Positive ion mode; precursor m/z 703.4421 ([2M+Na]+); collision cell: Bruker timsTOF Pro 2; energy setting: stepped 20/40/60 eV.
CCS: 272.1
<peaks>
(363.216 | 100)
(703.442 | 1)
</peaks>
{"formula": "C20H28N4O", "precursor_ion": "C40H56N8NaO2+"}
